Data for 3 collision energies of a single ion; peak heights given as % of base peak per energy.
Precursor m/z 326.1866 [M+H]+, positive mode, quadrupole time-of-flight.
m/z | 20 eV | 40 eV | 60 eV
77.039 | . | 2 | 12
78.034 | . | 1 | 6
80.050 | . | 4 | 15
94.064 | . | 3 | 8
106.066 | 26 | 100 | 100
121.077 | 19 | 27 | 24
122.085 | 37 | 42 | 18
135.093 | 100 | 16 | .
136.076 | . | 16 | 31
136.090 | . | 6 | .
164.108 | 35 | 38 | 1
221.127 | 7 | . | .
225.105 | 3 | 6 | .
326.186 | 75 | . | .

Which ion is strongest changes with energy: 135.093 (C8H11N2+) at the low end, 106.066 (C7H8N+) at the high end.
FRAGMENTS: 164.108 C10H14NO+; 136.076 C8H10NO+; 135.093 C8H11N2+; 122.085 C7H10N2+; 121.077 C7H9N2+; 106.066 C7H8N+; 80.050 C5H6N+; 77.039 C6H5+
FORMULA: C19H23N3O2
SMILES: COc1ccc2c(c1)CCCN2C(=O)CNC(C)c1ccncc1
